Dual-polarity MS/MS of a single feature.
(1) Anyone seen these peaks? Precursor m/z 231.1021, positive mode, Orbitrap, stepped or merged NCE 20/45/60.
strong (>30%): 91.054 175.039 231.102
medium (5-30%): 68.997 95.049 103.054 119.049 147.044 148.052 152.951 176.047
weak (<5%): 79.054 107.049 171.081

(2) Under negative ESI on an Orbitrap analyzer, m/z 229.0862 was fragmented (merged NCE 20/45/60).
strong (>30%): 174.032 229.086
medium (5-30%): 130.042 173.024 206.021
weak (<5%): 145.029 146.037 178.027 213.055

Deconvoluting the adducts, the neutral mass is 230.0948 from 231.1021 as [M+H]+, 230.0935 from 229.0862 as [M-H]-.
{"formula": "C14H14O3", "fragments": "from the [M+H]+ precursor, 175.039 C10H7O3+, 147.044 C9H7O2+, 119.049 C8H7O+, 103.054 C8H7+, 91.054 C7H7+", "class": "Hydroxycoumarins", "smiles": "C(Cc1cc2ccc(=O)oc2cc1O)=C(C)C", "name": "Demethylsuberosin", "reported_from": "Angelica gigas, Brosimum rubescens, Citrus sulcata, Citrus medica and 5 more"}
